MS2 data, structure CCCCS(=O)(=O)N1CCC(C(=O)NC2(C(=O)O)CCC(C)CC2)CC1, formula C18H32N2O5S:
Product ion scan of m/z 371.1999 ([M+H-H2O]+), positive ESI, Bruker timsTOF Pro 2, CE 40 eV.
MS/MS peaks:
112.1127/100(C7H14N+)  150.0593/30(C5H12NO2S+)  204.1056/24(C9H18NO2S+)  84.0814/20(C5H10N+)  95.0863/13(C7H11+)  148.0439/3(C5H10NO2S+)  152.0554/2  82.0652/2(C5H8N+)
